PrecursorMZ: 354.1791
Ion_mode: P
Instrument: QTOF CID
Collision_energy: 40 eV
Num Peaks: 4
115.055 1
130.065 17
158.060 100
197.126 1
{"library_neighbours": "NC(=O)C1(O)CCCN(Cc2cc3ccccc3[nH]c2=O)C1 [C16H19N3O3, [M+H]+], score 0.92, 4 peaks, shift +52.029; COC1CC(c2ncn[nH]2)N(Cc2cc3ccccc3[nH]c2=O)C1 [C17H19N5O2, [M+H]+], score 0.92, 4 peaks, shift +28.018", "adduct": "[M+H]+", "neutral_mass": "353.1715", "candidate_formulas": "C18H22F3N3O (+0.9 ppm), C15H32ClN3S2 (-2.2 ppm), C14H24N7O2P (-3.1 ppm), C17H30Cl2FNO (+8.4 ppm); 45 CHNOPSFCl formulas within 10 ppm", "formula": "C18H22F3N3O", "fragments": "158.060 C10H8NO+; 130.065 C9H8N+", "smiles": "CC1(C)CN(CC(F)(F)F)CCN1Cc1cc2ccccc2[nH]c1=O"}
